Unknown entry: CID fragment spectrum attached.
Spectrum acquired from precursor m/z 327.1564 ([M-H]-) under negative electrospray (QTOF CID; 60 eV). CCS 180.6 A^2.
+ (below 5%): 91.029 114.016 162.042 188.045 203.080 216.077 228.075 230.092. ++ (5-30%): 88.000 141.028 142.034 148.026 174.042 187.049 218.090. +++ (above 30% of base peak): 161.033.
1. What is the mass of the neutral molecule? 328.1623
2. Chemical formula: C14H19F3N6
3. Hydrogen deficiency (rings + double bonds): 7
4. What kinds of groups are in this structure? tertiary amine, piperidine, imidazole, trifluoromethyl
5. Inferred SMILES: n1cnc(CN2CCCC(c3ncc(C(F)(F)F)[nH]3)C2)n1CC
